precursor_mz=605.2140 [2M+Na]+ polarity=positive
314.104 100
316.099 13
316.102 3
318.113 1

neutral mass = 291.1138
formula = C15H18ClN3O
instrument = Bruker timsTOF Pro 2
collision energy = 20 eV
